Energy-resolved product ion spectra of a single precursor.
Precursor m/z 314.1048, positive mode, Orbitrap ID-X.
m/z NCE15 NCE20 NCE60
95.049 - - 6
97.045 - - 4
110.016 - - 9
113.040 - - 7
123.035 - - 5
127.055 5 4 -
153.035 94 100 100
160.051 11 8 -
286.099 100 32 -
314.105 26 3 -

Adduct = [M+H]+
Formula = C15H12FN5O2
Smiles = COc1ccc(C(=O)Nc2cccc(-c3nn[nH]n3)c2)c(F)c1
